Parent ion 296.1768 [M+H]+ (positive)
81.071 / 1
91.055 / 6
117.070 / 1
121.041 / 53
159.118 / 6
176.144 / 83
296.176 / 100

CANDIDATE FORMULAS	C16H26NO2P (-2.0 ppm), C18H21N3O (+3.6 ppm), C15H25N3OS (-7.8 ppm), C11H18FN9 (+8.8 ppm); 14 CHNOPSFCl formulas within 10 ppm
FORMULA	C18H21N3O
FRAGMENTS	176.144 C12H18N+, 159.118 C12H15+, 121.041 C6H5N2O+, 91.055 C7H7+
DIAGNOSTIC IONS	91.055 = benzyl/tropylium
SMILES	O=C(Nc1cccnc1)N1CCCCCC1c1ccccc1
INSTRUMENT	Bruker timsTOF Pro 2
COLLISION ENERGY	20 eV
